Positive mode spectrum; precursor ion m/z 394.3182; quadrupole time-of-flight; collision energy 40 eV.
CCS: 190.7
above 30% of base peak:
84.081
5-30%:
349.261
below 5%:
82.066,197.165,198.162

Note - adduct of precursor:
[M+H]+
MolecularFormula:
C21H39N5O2
Molecular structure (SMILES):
CN1CCCC1C(=O)N1CCN(C(=O)NCC2(N(C)C)CCCCCC2)CC1
